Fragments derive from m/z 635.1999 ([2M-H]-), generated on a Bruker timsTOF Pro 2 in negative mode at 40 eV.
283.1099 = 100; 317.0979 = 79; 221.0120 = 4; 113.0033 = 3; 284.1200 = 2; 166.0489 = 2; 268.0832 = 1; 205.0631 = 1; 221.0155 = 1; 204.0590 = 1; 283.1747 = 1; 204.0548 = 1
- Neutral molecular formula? C16H18N2O3S
- Propose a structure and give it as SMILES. CN(Cc1nc2c(s1)CCCC2)C(=O)c1cc(O)cc(O)c1
